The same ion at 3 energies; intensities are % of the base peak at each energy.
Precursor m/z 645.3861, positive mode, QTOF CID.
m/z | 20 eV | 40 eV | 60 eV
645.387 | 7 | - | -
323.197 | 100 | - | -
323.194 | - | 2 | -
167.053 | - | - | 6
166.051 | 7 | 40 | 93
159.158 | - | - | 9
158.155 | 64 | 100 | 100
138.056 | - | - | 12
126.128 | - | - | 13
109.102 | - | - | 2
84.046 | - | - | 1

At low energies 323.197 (C17H27N2O4+) dominates the spectrum; 158.155 (C9H20NO+) does so at high energies.
{"adduct": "[2M+H]+", "fragments": "323.197 C17H27N2O4+, 166.051 C8H8NO3+, 158.155 C9H20NO+, 138.056 C7H8NO2+, 126.128 C8H16N+", "formula": "C17H26N2O4", "smiles": "COCCC1CCCCN(C(=O)Cn2c(C)cc(O)cc2=O)C1", "name": "4-hydroxy-1-{2-[3-(2-methoxyethyl)azepan-1-yl]-2-oxoethyl}-6-methyl-1,2-dihydropyridin-2-one"}
